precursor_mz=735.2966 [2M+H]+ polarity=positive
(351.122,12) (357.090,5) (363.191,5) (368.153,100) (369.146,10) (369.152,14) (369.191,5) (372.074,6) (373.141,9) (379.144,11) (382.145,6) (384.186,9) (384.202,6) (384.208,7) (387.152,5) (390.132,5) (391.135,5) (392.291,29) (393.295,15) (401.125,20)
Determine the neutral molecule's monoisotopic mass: 367.1445. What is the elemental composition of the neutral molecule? C19H18FN5O2. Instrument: Bruker timsTOF Pro 2. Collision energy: 20 eV. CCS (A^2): 264.3.
